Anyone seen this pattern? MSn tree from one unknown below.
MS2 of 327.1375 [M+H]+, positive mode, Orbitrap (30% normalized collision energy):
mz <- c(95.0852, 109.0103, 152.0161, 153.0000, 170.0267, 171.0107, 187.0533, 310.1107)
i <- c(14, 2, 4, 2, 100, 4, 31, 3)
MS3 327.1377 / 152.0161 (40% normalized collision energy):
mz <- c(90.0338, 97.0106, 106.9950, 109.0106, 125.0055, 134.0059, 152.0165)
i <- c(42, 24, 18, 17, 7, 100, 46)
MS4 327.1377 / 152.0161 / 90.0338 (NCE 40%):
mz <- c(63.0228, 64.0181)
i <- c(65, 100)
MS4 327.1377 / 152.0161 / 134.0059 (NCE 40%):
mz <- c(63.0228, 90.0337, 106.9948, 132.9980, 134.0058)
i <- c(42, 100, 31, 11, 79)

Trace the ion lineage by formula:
C15H23N2O4S+, minus C8H17NO3 gives C7H6NOS+, minus CH2OS gives C6H4N+
C15H23N2O4S+, minus C8H17NO3 gives C7H6NOS+, minus H2O gives C7H4NS+
Chemical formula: C15H22N2O4S. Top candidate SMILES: NS(=O)(=O)c1ccccc1CNC(=O)C(O)C1CCCCC1.
